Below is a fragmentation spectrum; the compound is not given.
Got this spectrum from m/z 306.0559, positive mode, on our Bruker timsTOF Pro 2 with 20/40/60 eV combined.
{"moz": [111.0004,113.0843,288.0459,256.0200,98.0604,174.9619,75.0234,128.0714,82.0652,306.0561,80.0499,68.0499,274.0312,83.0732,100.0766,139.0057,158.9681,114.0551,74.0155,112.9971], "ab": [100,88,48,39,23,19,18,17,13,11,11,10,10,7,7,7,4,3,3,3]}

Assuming [M+H]+, what neutral mass results? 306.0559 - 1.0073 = 305.0486 Da.
Of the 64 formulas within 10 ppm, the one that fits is C12H16ClNO4S (-0.8 ppm, RDBE 5).
Going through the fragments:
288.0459 C12H15ClNO3S+, loss of water (H2O)
256.0200 C11H11ClNO2S+, loss of CH6O2
113.0843 C6H11NO+, loss of C6H6ClO3S
111.0004 C6H4Cl+, loss of C6H13NO4S
98.0604 C5H8NO+, loss of C7H9ClO3S
Candidate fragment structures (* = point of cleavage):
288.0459 *CC1CC(OC)CN1S(=O)(=O)c1cccc(Cl)c1
256.0200 *CC1CC(*)CN1S(=O)(=O)c1cccc(Cl)c1
113.0843 *CC1CC(OC)CN1*
111.0004 *c1cccc(Cl)c1
Confirmed: C(O)C1CC(OC)CN1S(=O)(=O)c1cccc(Cl)c1 (C12H16ClNO4S).
